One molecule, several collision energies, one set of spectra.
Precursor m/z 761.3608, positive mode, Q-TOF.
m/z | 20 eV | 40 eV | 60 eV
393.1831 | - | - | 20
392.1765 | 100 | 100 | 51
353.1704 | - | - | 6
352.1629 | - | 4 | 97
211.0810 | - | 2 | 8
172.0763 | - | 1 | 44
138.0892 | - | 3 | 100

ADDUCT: [2M+Na]+
FORMULA: C18H25F2N3O3
SMILES: C1C(NC(=O)N2CCC(C)C2CO)CCN1c1ccccc1OC(F)F
